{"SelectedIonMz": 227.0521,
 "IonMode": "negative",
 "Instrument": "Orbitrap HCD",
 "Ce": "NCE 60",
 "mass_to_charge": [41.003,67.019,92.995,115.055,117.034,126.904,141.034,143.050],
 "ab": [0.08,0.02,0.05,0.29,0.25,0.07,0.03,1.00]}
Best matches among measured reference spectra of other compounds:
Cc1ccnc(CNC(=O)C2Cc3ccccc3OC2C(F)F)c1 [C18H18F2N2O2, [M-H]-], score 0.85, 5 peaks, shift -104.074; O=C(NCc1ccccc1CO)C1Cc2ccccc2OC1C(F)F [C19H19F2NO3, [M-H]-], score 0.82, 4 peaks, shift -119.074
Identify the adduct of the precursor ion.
[M-H]-
Which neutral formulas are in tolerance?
C7H9FN6S (+0.1 ppm), C11H10F2O3 (-1.9 ppm), C5H11F2N4O2P (+2.7 ppm); 10 CHNOPSFCl formulas within 5 ppm
Candidate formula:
C11H10F2O3
Key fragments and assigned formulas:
143.050 C10H7O-, 141.034 C10H5O-, 117.034 C8H5O-, 115.055 C9H7-, 41.003 C2HO-
Suggested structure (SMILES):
O=C(O)C1Cc2ccccc2OC1C(F)F
